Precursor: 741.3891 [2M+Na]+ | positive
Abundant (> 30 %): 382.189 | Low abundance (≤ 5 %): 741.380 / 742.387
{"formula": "C23H25N3O", "instrument": "Bruker timsTOF Pro 2", "collision_energy": "20 eV", "ccs": "276.9"}
